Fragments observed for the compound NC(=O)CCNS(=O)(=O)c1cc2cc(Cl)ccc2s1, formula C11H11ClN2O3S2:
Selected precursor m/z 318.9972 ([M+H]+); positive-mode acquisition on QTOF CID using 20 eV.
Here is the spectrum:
(259.9608, 100) C9H7ClNO2S2+; (230.9345, 56) C8H4ClO2S2+; (151.0181, 31); (109.0073, 16)
(195.9985, 16); (238.0094, 8)
CCS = 171.4
